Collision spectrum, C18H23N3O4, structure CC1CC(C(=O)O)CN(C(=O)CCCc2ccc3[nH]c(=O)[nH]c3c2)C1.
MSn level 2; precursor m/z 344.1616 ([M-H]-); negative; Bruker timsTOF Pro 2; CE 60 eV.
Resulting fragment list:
142.088 (178), 146.049 (641), 159.057 (999), 171.056 (69), 173.073 (200), 201.069 (31)
Ion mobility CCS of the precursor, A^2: 178.0
